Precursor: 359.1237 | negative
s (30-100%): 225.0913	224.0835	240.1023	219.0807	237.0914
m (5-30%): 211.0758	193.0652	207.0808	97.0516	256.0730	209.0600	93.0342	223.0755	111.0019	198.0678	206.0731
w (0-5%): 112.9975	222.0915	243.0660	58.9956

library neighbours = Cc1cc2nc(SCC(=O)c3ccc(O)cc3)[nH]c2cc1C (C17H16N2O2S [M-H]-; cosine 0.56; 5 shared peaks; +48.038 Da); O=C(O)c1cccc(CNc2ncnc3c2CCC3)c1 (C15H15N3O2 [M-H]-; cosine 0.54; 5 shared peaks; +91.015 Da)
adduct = [M-H]-
neutral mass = 360.1321
formula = C18H20N2O6
precursor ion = C18H19N2O6-
fragments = 240.1023 C15H14NO2-, 237.0914 C16H13O2-, 225.0913 C15H13O2-, 224.0835 C15H12O2-, 211.0758 C14H11O2-
rdbe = 10
smiles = C(c1ccc(O)c(-c2cc(CC(N)C(=O)O)ccc2O)c1)C(N)C(=O)O
name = L,L-dityrosine
instrument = Orbitrap ID-X
collision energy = NCE 60
